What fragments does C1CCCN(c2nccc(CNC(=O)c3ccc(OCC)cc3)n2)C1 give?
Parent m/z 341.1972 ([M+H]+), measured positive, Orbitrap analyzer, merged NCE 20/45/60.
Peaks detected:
149.059 100 C9H9O2+
121.028 91 C7H5O2+
341.197 65 C19H25N4O2+
192.137 21 C10H16N4+
323.187 5 C19H23N4O+
111.044 2
